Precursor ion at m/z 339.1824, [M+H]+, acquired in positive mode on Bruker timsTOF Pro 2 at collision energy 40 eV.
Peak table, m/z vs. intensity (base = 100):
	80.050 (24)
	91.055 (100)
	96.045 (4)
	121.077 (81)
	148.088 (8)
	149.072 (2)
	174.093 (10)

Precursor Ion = C19H23N4O2+
Formula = C19H22N4O2
Smiles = C1CC(NC(=O)c2nc(C)c(C)nc2C)C(=O)N1Cc1ccccc1
